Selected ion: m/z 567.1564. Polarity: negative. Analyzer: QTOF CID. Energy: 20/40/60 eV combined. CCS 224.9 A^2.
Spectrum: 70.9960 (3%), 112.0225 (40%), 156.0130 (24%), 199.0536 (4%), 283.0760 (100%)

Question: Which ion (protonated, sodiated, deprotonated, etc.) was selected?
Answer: [2M-H]-
Question: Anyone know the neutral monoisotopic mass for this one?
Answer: 284.0831
Question: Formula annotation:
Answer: C12H16N2O4S
Question: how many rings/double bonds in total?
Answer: 6
Question: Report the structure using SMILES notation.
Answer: Cc1nc(C)c(C(=O)N2CCOC(CC(=O)O)C2)s1
